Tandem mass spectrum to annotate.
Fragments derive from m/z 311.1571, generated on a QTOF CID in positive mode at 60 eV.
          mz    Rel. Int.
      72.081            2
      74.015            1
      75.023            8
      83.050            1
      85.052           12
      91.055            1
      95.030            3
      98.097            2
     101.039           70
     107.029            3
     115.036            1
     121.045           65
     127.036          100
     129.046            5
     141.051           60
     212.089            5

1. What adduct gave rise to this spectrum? [M+H]+
2. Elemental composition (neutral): C16H20F2N2O2
3. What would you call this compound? 4-[3-(2,5-difluorophenyl)propanoyl]-3-(propan-2-yl)piperazin-2-one
4. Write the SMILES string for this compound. O=C(CCc1cc(F)ccc1F)N1CCNC(=O)C1C(C)C
